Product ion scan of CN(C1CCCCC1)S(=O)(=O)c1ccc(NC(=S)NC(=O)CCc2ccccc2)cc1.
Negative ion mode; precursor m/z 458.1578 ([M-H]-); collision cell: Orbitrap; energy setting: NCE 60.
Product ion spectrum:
41.998 83 <CNO->
57.975 69 <CNS->
107.037 59
116.037 35
131.049 14
132.032 92
148.076 100 <C9H10NO->
155.003 89 <C6H5NO2S->
179.999 25
223.098 31
292.111 19
